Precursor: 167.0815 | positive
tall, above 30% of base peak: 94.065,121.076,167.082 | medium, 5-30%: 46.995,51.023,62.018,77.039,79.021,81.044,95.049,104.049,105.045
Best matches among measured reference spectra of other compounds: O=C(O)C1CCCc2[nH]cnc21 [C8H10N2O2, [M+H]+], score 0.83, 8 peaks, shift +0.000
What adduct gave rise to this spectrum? [M+H]+
Molecular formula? C8H10N2O2
Fragmentation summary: 121.076 C7H9N2+, 104.049 C7H6N+, 94.065 C6H8N+
Assigned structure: O=C(O)C1CCc2[nH]ncc2C1
MS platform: Orbitrap ID-X, MSn scans merged into one pseudo-MS2
Energy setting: merged NCE 20/40/45/60
